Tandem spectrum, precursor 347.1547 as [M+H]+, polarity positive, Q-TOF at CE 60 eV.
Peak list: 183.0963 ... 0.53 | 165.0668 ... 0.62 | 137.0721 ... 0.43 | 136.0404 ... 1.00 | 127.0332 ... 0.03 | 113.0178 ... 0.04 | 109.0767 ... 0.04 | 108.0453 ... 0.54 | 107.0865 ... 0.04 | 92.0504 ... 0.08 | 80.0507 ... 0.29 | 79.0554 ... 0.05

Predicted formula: C17H22N4O2S. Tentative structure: Cc1nn(C)c(=O)c(C(=O)Nc2nc3c(s2)CCCCCC3)c1C. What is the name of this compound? N-{4H,5H,6H,7H,8H,9H-cycloocta[d][1,3]thiazol-2-yl}-2,5,6-trimethyl-3-oxo-2,3-dihydropyridazine-4-carboxamide.
